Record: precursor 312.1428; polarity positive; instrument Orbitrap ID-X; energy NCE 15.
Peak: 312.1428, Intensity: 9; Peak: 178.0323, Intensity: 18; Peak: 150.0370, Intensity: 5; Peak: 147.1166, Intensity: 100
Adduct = [M+H]+
Candidate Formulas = C16H22FNO2S (0.0 ppm), C11H23ClFN5S (+2.7 ppm), C13H20F3NO4 (+3.5 ppm), C19H21NOS (+3.7 ppm), C13H23F2NO3S (-3.7 ppm); 13 CHNOPSFCl formulas within 5 ppm
Formula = C19H21NOS
Fragments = 178.0323 C9H8NOS+; 150.0370 C8H8NS+; 147.1166 C11H15+
Smiles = c1(CN2C(=O)CSc3ccccc32)ccc(C(C)(C)C)cc1
